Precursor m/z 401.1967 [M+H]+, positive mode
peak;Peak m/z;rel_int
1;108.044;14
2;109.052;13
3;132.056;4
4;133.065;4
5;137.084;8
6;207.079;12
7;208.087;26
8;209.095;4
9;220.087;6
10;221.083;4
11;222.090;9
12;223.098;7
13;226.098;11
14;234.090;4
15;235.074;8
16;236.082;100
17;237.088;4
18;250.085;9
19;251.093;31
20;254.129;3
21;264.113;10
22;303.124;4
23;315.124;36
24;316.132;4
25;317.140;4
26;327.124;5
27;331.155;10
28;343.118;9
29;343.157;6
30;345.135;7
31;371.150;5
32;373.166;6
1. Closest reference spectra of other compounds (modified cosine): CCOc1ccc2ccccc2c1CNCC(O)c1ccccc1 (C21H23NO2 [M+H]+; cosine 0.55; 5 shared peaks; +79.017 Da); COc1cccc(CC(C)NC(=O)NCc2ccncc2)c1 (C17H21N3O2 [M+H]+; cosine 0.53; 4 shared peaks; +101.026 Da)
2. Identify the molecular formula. C24H24N4O2
3. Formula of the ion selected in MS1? C24H25N4O2+
4. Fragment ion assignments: 315.124 C19H15N4O+, 251.093 C14H11N4O+, 236.082 C14H10N3O+, 208.087 C13H10N3+, 108.044 C6H6NO+
5. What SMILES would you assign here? CCOc1ccc(Nc2nc3ccccc3nc2Nc2ccc(OCC)cc2)cc1
6. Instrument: Orbitrap ID-X
7. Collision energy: 60% (normalized)
